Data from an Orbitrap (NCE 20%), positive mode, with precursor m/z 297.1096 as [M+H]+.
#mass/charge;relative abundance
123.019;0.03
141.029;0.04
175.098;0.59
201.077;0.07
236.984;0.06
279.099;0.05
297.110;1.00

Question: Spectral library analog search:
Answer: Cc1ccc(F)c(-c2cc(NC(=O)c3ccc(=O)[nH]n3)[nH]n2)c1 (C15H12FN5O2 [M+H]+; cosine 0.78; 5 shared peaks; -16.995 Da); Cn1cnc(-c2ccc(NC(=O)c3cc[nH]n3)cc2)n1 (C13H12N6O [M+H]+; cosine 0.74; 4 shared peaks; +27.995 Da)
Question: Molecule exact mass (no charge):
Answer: 296.1022
Question: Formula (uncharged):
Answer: C14H12N6O2
Question: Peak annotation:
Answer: 279.099 C14H11N6O+, 201.077 C10H9N4O+, 175.098 C9H11N4+, 123.019 C5H3N2O2+
Question: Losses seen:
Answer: H2O (water) to 279.099
Question: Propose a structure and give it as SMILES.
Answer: Cc1nc(-c2cccc(NC(=O)c3ccc(=O)[nH]n3)c2)n[nH]1
